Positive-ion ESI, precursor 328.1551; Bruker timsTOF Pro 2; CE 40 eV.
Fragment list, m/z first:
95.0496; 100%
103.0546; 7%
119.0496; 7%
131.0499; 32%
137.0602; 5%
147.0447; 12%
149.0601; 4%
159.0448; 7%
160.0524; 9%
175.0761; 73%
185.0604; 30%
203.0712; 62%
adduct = [M+H]+
formula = C19H21NO4
smiles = Cc1ccc(CN(C)C(=O)C2CC2c2ccc3c(c2)OCCO3)o1
